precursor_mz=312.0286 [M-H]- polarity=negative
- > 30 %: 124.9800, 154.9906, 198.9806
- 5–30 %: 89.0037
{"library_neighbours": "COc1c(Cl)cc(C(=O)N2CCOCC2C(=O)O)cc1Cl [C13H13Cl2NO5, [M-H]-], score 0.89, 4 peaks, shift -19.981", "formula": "C13H12ClNO6", "fragments": "154.9906 C7H4ClO2-, 124.9800 C6H2ClO-, 89.0037 C6HO-", "groups": "carboxylic acid, amide, benzene ring, morpholine, aryl chloride", "smiles": "O=C(O)C1COCCN1C(=O)c1cc(Cl)c2c(c1)OCO2", "instrument": "Bruker timsTOF Pro 2", "collision_energy": "40 eV", "ccs": "171.2"}
